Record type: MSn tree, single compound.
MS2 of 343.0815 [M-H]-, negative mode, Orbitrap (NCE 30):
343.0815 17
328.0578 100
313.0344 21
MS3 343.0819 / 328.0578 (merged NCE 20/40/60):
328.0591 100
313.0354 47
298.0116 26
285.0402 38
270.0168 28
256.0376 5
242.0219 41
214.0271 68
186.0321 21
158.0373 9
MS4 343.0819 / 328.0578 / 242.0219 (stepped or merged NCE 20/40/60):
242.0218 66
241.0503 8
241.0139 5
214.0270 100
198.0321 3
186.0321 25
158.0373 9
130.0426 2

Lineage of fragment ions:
C18H15O7-, minus CH3 gives C17H12O7-
Give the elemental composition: C18H16O7
Based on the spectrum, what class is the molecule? Anthracenes
Biosynthetic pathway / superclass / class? Polyketides > Polycyclic aromatic polyketides > Anthraquinones and anthrones
Suggested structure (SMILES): COc1cc2c(c(O)c1OC)C(=O)c1c(cc(C)c(O)c1OC)C2=O
Proper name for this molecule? Obtusin
